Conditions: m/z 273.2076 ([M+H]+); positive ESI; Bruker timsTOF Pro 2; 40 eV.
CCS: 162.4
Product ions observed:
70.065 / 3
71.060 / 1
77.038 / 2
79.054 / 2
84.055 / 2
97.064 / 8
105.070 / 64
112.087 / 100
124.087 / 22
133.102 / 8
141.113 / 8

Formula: C16H24N4
Smiles: c1cc(C)ccc1C(CC)NCc1nnc(CC)n1C
